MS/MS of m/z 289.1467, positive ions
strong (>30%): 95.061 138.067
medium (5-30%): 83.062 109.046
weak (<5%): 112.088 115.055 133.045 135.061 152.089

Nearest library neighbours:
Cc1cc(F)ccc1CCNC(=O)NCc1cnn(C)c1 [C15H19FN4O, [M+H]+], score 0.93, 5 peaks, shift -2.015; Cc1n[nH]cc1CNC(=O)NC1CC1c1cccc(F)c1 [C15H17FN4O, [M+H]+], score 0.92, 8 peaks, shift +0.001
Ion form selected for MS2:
[M+H]+
Neutral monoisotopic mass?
288.1386
What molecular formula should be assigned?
C15H17FN4O
Report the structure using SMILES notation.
C1C(NC(=O)NCc2cnn(C)c2)C1c1ccc(F)cc1
Which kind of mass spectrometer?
Bruker timsTOF Pro 2
Energy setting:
40 eV
Collision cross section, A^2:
177.3
